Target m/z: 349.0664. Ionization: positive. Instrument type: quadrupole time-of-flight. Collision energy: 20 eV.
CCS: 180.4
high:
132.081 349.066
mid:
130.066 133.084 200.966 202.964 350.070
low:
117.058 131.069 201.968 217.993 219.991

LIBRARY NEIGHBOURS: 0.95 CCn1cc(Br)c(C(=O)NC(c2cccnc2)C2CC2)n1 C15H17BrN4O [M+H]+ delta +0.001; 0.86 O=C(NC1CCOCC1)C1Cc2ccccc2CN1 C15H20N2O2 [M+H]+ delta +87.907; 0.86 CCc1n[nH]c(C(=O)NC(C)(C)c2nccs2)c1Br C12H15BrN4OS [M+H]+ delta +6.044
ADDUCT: [M+H]+
FORMULA: C15H17BrN4O
FRAGMENTS: 217.993 C6H9BrN3O+; 200.966 C6H6BrN2O+; 132.081 C9H10N+; 130.066 C9H8N+; 117.058 C8H7N+
SMILES: Cc1c(Br)c(C(=O)NC(c2cccnc2)C2CC2)nn1C
